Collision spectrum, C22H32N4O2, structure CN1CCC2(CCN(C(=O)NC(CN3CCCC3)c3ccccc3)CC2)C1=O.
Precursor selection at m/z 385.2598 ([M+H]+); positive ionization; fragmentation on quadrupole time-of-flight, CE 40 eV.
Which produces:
152.108 : 3 <C9H14NO+>; 167.119 : 4 <C9H15N2O+>; 169.134 : 37 <C9H17N2O+>; 174.129 : 100 <C12H16N+>; 194.130 : 6 <C10H16N3O+>; 195.115 : 7; 217.134 : 36 <C13H17N2O+>; 314.188 : 10 <C18H24N3O2+>
CCS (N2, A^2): 195.4
